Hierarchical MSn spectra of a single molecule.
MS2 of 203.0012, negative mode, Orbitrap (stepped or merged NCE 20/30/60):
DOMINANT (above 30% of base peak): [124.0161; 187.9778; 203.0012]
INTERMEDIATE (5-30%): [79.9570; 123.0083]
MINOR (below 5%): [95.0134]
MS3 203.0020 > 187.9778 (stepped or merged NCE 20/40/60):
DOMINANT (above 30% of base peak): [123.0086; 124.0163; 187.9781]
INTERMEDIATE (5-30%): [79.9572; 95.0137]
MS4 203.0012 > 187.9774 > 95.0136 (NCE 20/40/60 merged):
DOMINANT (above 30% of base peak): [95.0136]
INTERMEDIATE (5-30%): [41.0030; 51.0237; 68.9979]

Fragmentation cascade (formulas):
C7H7O5S- -(CH3)-> C6H4O5S-
1. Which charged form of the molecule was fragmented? [M-H]-
2. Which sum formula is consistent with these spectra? C7H8O5S
3. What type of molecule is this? Benzenoids > Phenols > Methoxyphenols
4. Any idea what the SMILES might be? COc1cc(S(=O)(=O)O)ccc1O
5. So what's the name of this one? 4-hydroxy-3-methoxybenzenesulfonic acid
